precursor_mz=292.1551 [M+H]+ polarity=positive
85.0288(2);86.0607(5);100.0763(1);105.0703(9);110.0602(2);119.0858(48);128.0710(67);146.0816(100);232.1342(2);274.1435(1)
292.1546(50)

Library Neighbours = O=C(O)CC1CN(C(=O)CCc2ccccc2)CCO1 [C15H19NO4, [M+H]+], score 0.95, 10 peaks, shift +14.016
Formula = C16H21NO4
Smiles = c1(CCC(=O)N2CCOC(CC(=O)O)C2)cccc(C)c1
Instrument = Bruker timsTOF Pro 2
Collision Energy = 20 eV
